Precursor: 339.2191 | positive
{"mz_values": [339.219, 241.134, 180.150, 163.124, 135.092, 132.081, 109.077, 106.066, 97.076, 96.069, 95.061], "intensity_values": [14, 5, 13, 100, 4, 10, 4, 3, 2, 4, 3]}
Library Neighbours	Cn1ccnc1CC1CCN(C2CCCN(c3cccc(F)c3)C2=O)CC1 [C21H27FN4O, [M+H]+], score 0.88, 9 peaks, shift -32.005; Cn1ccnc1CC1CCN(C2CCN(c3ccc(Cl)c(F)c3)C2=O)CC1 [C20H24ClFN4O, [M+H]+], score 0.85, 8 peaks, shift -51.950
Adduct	[M+H]+
Formula	C20H26N4O
Precursor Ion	C20H27N4O+
Smiles	C1(N2CCC(Cc3nccn3C)CC2)CCc2ccccc2NC1=O
Name	3-{4-[(1-methyl-1H-imidazol-2-yl)methyl]piperidin-1-yl}-2,3,4,5-tetrahydro-1H-1-benzazepin-2-one
Instrument	Bruker timsTOF Pro 2
Collision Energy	40 eV
Ccs	179.9
